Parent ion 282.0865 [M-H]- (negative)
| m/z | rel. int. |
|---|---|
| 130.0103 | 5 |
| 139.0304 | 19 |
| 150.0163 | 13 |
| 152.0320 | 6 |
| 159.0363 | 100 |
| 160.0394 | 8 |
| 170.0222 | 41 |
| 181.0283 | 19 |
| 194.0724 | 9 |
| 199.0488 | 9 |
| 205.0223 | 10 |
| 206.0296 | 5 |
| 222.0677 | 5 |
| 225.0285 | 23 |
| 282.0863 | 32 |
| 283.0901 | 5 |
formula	C13H12F3N3O
groups	amide; aniline nitrogen; nitrile; benzene ring; trifluoromethyl
smiles	O=C(CNc1ccc(C(F)(F)F)c(C#N)c1)NCC=C
instrument	Bruker timsTOF Pro 2
collision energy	20/40/60 eV combined
ccs	157.2
